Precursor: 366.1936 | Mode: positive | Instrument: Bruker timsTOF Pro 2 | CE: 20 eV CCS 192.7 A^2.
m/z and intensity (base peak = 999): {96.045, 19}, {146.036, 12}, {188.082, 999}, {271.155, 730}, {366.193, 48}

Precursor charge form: [M+H]+. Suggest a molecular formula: C20H23N5O2. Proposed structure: c1ccnc(OC2CCN(C(=O)c3cnc4c(cnn4C(C)C)c3)CC2)c1.
